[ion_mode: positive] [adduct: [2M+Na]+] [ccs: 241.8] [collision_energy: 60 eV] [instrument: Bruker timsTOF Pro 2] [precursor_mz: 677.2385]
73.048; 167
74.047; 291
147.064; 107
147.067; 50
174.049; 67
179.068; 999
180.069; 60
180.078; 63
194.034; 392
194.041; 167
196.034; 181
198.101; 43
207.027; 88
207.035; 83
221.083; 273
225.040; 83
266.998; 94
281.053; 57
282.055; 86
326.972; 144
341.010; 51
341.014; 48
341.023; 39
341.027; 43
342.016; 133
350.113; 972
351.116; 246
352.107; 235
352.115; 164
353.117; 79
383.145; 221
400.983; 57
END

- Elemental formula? C16H22ClNO4
- Assign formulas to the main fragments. 194.034 C8H10ClNNaO+; 179.068 C8H12NaO3+
- Elucidated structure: C(=O)(O)C(CC)(CC)CC(=O)Nc1cccc(Cl)c1OCC
